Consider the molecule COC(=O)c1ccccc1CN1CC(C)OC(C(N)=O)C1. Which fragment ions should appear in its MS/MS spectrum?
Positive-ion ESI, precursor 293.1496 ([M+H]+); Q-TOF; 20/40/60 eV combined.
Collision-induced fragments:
  149.060/100 C9H9O2+
  293.150/82 C15H21N2O4+
  91.055/81 C7H7+
  119.050/47 C8H7O+
  261.124/30 C14H17N2O3+
  174.092/17 C11H12NO+
  248.128/4 C14H18NO3+
  146.061/3 C9H8NO+
